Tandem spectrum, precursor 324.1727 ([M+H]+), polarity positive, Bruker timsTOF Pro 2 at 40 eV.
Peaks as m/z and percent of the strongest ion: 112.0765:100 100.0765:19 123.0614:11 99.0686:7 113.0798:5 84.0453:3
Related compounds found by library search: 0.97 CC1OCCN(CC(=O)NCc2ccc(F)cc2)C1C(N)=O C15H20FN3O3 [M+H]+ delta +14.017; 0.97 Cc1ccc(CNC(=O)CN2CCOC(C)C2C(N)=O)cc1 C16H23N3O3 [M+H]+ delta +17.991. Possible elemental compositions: C16H22FN3O3 (+2.8 ppm), C19H21N3O2 (+6.3 ppm), C14H30NO3PS (-9.2 ppm); 30 CHNOPSFCl formulas within 10 ppm. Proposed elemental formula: C16H22FN3O3. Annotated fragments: 123.0614 C8H8F+; 112.0765 C6H10NO+; 100.0765 C5H10NO+; 99.0686 C5H9NO+. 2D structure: Cc1ccc(CNC(=O)CN2CCOC(C)C2C(N)=O)cc1F.
